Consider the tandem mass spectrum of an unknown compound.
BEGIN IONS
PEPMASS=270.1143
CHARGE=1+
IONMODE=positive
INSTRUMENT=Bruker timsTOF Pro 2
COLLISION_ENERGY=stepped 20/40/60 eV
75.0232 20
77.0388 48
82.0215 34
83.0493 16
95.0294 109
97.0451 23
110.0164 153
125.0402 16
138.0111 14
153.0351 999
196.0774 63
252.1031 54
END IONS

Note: [M+H]+ assumed; M = 270.1143 - 1.0073 = 269.1070 Da.
10 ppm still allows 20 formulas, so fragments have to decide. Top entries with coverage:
C13H16FNO4 +2.6 ppm, 100%
C9H15N7OS +4.3 ppm, 79%
C7H17FN5O3P +6.4 ppm, 88%
C16H15NO3 +6.8 ppm, 89%
C13H17ClFN3 -9.2 ppm, 97%
C13H16FNO4 accounts for m/z 252.1031 as C13H15FNO3+, something the runner-up C13H17ClFN3 cannot do.
C13H16FNO4 explains the most fragment signal, so it is taken as the formula (+2.6 ppm, 6 rings plus double bonds).
The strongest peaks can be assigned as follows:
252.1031 C13H15FNO3+, loss of water (H2O)
196.0774 C10H11FNO2+, loss of C3H6O2
153.0351 C8H6FO2+, loss of C5H11NO2
110.0164 C6H3FO+, loss of C7H14NO3
95.0294 C6H4F+, loss of C7H13NO4
Output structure COc1ccc(C(=O)NC(C)C(C)C(=O)O)c(F)c1, formula C13H16FNO4.
